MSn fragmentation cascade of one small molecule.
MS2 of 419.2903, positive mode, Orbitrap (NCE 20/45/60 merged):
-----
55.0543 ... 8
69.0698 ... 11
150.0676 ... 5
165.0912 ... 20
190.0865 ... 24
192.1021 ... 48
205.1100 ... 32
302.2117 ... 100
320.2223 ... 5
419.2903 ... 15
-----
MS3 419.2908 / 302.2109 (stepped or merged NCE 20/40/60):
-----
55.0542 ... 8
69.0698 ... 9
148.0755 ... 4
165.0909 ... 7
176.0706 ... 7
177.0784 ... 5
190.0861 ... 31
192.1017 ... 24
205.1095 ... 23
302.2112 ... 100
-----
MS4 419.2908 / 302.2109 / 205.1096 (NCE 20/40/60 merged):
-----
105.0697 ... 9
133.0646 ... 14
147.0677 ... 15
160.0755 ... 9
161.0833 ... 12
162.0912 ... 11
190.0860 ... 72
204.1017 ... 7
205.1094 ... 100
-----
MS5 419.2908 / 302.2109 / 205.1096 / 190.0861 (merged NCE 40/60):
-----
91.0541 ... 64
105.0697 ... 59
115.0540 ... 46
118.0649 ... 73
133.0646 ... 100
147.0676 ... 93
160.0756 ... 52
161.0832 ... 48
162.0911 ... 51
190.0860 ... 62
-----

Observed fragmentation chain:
C24H39N2O4+, minus C5H11NO2 gives C19H28NO2+, minus C7H13 gives C12H15NO2+, minus CH3 gives C11H12NO2+
{"adduct": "[M+H]+", "formula": "C24H38N2O4", "name": "Valbenazine", "smiles": "COc1cc2c(cc1OC)C1CC(OC(=O)C(N)C(C)C)C(CC(C)C)CN1CC2"}
